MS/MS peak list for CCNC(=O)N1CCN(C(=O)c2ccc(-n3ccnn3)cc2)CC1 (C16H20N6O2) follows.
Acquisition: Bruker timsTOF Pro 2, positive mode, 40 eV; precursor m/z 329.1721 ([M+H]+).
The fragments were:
         m/z      int (%)   Annotation
--------------------------------------
     75.0233            7        C6H3+
     76.0320            2        C6H4+
     89.0395           22        C7H5+
    104.0264           19
    116.0498           57       C8H6N+
    144.0449          100      C9H6NO+
    166.0846            5
    258.1350            4   C13H16N5O+
